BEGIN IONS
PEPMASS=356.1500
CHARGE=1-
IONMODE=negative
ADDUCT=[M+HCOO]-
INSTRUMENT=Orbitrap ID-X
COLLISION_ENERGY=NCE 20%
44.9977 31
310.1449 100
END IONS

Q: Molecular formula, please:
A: C19H21NO3
Q: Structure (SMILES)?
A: O=C(NCC1(O)CCOCC1)c1ccc(-c2ccccc2)cc1
